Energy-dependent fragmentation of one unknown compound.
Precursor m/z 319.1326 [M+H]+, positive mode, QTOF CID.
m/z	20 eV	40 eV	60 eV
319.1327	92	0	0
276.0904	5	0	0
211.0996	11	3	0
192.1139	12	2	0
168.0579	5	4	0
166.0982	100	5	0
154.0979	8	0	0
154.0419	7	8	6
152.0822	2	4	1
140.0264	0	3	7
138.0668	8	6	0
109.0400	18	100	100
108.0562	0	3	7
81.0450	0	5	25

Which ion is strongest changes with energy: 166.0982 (C8H12N3O+) at the low end, 109.0400 (C5H5N2O+) at the high end.
What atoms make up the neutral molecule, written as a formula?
C16H19ClN4O
Propose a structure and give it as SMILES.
O=C(c1c[nH]c(C)n1)N1CCCN(c2ccccc2Cl)CC1
Common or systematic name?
1-(2-chlorophenyl)-4-(2-methyl-1H-imidazole-4-carbonyl)-1,4-diazepane
